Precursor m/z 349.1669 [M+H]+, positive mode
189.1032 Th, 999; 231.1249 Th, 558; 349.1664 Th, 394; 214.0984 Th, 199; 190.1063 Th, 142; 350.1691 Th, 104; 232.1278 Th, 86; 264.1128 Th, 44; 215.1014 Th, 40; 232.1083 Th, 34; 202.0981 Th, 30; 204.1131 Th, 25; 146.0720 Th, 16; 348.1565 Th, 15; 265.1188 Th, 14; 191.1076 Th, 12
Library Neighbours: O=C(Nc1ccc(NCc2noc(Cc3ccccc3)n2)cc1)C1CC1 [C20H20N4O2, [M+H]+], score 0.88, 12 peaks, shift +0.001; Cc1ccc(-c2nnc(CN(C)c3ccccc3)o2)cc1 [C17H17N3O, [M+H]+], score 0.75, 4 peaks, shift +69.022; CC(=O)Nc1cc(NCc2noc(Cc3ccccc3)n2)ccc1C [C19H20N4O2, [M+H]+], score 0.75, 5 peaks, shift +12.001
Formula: C20H20N4O2
Fragments: 264.1128 C16H14N3O+; 231.1249 C12H15N4O+; 214.0984 C12H12N3O+; 189.1032 C11H13N2O+
Smiles: n1oc(Cc2ccccc2)nc1CNc1ccc(N2CCCC2=O)cc1
Instrument: Bruker timsTOF Pro 2
Collision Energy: 20 eV
Ccs: 190.5
